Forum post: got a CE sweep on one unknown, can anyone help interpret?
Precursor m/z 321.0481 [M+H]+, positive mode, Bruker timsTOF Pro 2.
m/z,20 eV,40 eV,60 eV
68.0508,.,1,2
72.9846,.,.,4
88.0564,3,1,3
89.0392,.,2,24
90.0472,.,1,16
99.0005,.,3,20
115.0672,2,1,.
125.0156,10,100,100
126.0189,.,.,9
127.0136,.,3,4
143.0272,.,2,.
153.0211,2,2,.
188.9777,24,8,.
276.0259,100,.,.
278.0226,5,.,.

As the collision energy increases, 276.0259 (C11H12ClFNO2S+) gives way to 125.0156 (C7H6Cl+) as the dominant ion.
formula: C12H14ClFN2O3S
smiles: Cc1c(Cl)cccc1S(=O)(=O)N1CC(F)CC1C(N)=O
